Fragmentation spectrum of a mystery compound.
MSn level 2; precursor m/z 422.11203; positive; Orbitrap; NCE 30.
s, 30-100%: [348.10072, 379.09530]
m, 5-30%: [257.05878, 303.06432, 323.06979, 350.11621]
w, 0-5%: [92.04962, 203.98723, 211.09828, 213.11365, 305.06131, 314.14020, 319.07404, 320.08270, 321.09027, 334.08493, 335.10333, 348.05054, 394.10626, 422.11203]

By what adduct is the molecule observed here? [M+H]+. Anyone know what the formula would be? C20H16ClN7O2. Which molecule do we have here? [[4-(4-chlorophenyl)-5-(1-phenyl-1H-tetraazol-5-yl)-2-pyrimidinyl](methyl)amino]acetic acid. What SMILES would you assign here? CN(CC(=O)O)c1ncc(-c2nnnn2-c2ccccc2)c(-c2ccc(Cl)cc2)n1.
